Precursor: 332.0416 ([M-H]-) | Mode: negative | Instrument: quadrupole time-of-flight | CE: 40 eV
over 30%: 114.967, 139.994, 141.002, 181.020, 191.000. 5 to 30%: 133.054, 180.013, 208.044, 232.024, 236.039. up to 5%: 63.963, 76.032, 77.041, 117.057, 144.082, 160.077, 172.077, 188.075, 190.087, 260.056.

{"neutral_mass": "333.0482", "precursor_ion": "C13H12F2NO5S-", "formula": "C13H13F2NO5S", "smiles": "O=C(O)C1CCCN1C(=O)c1ccc(S(=O)(=O)C(F)F)cc1"}
